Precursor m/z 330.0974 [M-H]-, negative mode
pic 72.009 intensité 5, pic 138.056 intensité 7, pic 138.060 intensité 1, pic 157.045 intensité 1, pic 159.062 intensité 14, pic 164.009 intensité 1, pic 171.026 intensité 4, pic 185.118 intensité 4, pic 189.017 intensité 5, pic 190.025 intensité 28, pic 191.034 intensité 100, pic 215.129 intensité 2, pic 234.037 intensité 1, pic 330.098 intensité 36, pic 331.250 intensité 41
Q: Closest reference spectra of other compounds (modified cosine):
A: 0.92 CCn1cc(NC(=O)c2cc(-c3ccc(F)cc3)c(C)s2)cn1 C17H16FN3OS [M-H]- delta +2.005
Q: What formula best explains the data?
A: C18H18FNO2S
Q: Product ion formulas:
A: 191.034 C11H8FS-; 190.025 C11H7FS-; 138.056 C7H8NO2-
Q: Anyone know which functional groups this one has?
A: amide; alcohol; benzene ring; thiophene; aryl fluoride
Q: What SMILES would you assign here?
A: Cc1sc(C(=O)NC2C=CC(CO)C2)cc1-c1ccc(F)cc1
Q: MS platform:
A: Bruker timsTOF Pro 2
Q: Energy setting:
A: 20/40/60 eV combined
Q: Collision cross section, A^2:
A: 185.2
